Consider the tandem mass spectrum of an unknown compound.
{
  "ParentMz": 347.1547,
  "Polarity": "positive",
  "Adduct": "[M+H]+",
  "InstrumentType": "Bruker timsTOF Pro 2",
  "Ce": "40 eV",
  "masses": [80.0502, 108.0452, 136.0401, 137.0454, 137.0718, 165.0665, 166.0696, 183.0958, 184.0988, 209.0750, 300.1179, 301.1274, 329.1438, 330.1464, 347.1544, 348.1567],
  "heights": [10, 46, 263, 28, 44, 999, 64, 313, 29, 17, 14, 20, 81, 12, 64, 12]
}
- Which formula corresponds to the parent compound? C17H22N4O2S
- Suggested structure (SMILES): Cc1nn(C)c(=O)c(C(=O)Nc2nc3c(s2)CCCCCC3)c1C
